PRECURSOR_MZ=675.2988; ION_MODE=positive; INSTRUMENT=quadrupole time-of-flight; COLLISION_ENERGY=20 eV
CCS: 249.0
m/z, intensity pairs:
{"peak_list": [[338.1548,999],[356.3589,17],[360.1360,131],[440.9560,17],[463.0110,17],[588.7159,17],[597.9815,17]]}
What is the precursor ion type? [2M+H]+. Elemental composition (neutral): C16H23N3O3S.
